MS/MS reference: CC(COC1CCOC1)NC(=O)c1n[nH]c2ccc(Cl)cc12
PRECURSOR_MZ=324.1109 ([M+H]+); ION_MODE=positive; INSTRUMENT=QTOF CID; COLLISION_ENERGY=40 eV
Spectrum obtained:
(71.0494 0.03) C4H7O+; (122.9996 0.03); (123.9958 0.04); (178.0172 1.00) C8H5ClN3+; (179.0015 0.95) C8H4ClN2O+; (236.0584 0.13) C11H11ClN3O+
